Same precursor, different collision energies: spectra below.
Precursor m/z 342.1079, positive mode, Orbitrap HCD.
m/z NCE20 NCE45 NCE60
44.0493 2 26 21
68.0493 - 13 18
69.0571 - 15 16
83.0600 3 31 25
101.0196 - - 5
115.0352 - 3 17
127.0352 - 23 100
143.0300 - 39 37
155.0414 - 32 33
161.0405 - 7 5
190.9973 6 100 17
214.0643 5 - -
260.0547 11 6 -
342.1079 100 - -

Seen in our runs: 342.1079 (C15H18F2N3O2S+) tops the low-energy scan, 127.0352 (C7H5F2+) tops the high-energy scan.
Question: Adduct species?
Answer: [M+H]+
Question: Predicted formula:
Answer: C15H17F2N3O2S
Question: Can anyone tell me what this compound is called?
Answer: 1-[1-(2,5-difluoro-4-methylbenzenesulfonyl)pyrrolidin-3-yl]-4-methyl-1H-pyrazole
Question: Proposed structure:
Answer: O=S(=O)(c1cc(F)c(C)cc1F)N1CCC(n2cc(C)cn2)C1
